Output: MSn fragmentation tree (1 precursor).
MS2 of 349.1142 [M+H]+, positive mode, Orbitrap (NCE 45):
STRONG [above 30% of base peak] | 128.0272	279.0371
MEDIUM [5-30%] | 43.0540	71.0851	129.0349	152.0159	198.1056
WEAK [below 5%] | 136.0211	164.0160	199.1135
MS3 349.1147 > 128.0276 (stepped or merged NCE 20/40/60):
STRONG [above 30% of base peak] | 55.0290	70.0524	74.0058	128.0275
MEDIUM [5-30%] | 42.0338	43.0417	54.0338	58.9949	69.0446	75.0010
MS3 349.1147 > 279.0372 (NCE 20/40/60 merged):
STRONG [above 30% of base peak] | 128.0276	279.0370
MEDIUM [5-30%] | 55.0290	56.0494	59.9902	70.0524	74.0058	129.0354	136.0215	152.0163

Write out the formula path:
C16H21N4OS2+ -(C12H15NOS)-> C4H6N3S+
C16H21N4OS2+ -(C5H10)-> C11H11N4OS2+
Determine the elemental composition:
C16H20N4OS2
Write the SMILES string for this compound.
CC(C)CCSc1nnc(Cn2c(=O)sc3ccccc32)n1C
